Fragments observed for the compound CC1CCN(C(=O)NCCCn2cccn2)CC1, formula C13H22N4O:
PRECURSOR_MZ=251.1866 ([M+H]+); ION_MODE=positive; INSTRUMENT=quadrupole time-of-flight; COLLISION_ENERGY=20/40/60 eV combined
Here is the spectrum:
251.187 / 46
183.150 / 151
152.083 / 999
126.092 / 194
109.077 / 477
100.113 / 614
83.086 / 58
81.045 / 174
69.045 / 23
